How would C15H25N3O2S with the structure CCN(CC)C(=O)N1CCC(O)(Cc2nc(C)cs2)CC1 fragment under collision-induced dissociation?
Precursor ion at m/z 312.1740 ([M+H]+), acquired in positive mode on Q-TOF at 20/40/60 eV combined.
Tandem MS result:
peak 72.0449 / 21 C3H6NO+ | peak 100.0762 / 66 C5H10NO+ | peak 166.0688 / 100 C9H12NS+ | peak 178.0688 / 30 C10H12NS+ | peak 195.0954 / 36 C10H15N2S+ | peak 221.0747 / 33 C11H13N2OS+ | peak 239.0853 / 21 C11H15N2O2S+ | peak 294.1638 / 55 C15H24N3OS+
CCS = 168.7
